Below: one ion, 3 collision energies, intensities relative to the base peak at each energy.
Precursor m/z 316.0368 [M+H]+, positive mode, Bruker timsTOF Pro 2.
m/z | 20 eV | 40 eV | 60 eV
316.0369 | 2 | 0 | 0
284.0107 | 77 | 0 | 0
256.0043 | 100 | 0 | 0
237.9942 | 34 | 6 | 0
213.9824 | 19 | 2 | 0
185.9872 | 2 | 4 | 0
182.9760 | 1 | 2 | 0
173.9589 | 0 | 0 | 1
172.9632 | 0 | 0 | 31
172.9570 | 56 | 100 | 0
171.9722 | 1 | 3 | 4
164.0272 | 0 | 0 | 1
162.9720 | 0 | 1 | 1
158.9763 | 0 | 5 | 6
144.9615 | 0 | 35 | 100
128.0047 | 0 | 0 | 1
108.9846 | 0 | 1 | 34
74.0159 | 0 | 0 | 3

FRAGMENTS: 284.0107 C10H8Cl2N5O+; 213.9824 C9H6Cl2NO+; 172.9570 C7H3Cl2O+; 144.9615 C6H3Cl2+; 108.9846 C6H2Cl+
FORMULA: C11H11Cl2N5O2
SMILES: COCC(NC(=O)c1cc(Cl)cc(Cl)c1)c1nnn[nH]1
